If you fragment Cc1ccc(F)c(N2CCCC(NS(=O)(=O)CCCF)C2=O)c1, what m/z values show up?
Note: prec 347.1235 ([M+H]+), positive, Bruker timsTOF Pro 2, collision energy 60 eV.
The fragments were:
70.066 66 C4H8N+
109.045 184 C7H6F+
125.064 49
136.056 785
138.072 141
148.057 72
150.072 59 C9H9FN+
162.071 58 C10H9FN+
176.088 160
178.103 999
193.114 379
205.113 57 C12H14FN2+
Collision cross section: 176.0
